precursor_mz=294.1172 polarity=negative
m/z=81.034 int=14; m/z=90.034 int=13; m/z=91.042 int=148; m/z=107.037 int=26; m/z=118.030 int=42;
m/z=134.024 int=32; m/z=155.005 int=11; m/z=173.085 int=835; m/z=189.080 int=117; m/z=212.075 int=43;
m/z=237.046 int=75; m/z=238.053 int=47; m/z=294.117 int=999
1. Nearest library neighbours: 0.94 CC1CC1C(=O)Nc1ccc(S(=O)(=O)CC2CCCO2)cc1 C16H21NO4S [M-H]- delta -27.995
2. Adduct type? [M-H]-
3. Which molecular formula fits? C15H21NO3S
4. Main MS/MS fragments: 238.053 C11H12NO3S-; 237.046 C11H11NO3S-; 173.085 C11H11NO-
5. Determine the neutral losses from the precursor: C4H8 (butene) to 238.053
6. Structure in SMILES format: CC1CC1C(=O)Nc1ccc(S(=O)(=O)C(C)(C)C)cc1
7. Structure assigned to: 2-methyl-N-[4-(2-methylpropane-2-sulfonyl)phenyl]cyclopropane-1-carboxamide
8. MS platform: Bruker timsTOF Pro 2
9. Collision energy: stepped 20/40/60 eV
10. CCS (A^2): 198.3
